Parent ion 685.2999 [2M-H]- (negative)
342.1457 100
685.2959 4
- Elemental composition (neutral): C18H21N3O4
- Instrument: Bruker timsTOF Pro 2
- Collision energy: 20 eV
- Collision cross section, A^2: 255.6
